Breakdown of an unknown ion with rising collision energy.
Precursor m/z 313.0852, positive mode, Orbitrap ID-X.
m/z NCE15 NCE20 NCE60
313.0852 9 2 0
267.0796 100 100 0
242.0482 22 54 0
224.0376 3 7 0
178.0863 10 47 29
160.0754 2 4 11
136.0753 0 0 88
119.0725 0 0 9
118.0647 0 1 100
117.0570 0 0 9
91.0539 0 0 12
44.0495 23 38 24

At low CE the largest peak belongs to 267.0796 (C12H15N2O3S+); by high CE, 118.0647 (C8H8N+) is largest.
Adduct: [M+H]+. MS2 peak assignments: 267.0796 C12H15N2O3S+, 242.0482 C10H12NO4S+, 160.0754 C10H10NO+, 118.0647 C8H8N+, 91.0539 C7H7+, 44.0495 C2H6N+. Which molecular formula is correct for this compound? C13H16N2O5S. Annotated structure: CC(=O)N1CCc2ccc(S(=O)(=O)N(C)CC(=O)O)cc21.
